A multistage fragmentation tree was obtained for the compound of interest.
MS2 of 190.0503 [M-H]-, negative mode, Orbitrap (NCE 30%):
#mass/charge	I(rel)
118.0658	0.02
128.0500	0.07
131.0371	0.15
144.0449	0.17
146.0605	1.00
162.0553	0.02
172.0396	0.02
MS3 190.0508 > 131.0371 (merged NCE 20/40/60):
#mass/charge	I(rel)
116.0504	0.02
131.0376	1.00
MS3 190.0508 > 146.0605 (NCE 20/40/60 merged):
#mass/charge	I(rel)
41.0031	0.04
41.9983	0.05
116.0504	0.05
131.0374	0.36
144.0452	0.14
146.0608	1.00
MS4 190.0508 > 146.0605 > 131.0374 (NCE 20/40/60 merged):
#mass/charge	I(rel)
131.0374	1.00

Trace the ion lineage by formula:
C10H8NO3- -(C2H3O2)-> C8H5NO-
C10H8NO3- -(CO2)-> C9H8NO- -(CH3)-> C8H5NO-
{"formula": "C10H9NO3", "class": "Organoheterocyclic compounds / Indoles and derivatives", "name": "Oxindole-3-acetic acid", "smiles": "c12ccccc1C(CC(=O)O)C(=O)N2"}
